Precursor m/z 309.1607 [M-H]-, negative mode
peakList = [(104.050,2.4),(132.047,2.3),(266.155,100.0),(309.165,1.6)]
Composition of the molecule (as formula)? C19H22N2O2. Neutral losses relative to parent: CHNO (isocyanic acid) to 266.155. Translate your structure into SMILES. c1cc(C(=O)NC(C(N)=O)c2ccccc2)ccc1CC(C)C. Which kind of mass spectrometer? Bruker timsTOF Pro 2. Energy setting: stepped 20/40 eV. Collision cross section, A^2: 186.3.
